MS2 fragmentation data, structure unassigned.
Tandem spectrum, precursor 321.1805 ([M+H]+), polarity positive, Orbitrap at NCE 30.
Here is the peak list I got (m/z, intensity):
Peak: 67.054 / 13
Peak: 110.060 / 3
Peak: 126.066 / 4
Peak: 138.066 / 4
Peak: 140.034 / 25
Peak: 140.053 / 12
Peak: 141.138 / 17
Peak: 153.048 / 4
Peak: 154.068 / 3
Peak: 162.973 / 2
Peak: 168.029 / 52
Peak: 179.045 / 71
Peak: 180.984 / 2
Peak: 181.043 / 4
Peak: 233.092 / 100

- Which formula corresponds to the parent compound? C17H24N2O4
- Annotated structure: CC(C)CCOC1CCN(C(=O)c2ccc(C(=O)O)cn2)CC1
